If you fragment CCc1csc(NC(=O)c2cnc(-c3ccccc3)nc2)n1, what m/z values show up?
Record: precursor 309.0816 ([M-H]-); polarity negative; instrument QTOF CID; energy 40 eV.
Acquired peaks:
(229.0424,3), (223.0629,100), (201.0493,8), (155.0617,74), (126.0260,6), (85.0116,3)
Ion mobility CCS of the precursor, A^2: 177.4
